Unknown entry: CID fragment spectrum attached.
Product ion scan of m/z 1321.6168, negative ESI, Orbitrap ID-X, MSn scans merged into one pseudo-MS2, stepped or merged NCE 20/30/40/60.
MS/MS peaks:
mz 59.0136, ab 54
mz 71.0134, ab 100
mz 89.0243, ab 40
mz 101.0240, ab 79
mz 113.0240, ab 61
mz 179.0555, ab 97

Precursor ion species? [M+Cl]-
Neutral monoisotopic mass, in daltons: 1286.6507
For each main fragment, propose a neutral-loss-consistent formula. 179.0555 C6H11O6-, 113.0240 C5H5O3-, 101.0240 C4H5O3-, 71.0134 C3H3O2-, 59.0136 C2H3O2-
Which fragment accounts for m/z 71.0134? C3H3O2-
Elemental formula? C60H102O29
From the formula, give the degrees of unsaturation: 10
Compound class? Steroids and steroid derivatives / Steroidal glycosides
NP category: Terpenoids > Triterpenoids > Cucurbitane triterpenoids
SMILES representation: CC(CCC(OC1OC(COC2OC(CO)C(O)C(O)C2O)C(O)C(O)C1OC1OC(CO)C(O)C(O)C1O)C(C)(C)O)C1CCC2(C)C3CC=C4C(CCC(OC5OC(COC6OC(CO)C(O)C(O)C6O)C(O)C(O)C5O)C4(C)C)C3(C)C(O)CC12C
Name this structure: Mogroside V
